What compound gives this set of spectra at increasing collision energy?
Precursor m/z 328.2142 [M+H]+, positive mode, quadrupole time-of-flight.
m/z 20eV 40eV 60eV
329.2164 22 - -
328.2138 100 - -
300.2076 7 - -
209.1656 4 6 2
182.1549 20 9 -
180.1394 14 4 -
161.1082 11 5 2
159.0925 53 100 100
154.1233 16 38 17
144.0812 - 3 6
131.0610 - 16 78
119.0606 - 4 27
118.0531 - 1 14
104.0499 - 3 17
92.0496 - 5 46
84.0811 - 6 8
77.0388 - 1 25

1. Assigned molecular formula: C18H25N5O
2. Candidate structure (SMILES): c1ccc(-n2nnnc2CCCN2CCOC3CCCCC32)cc1
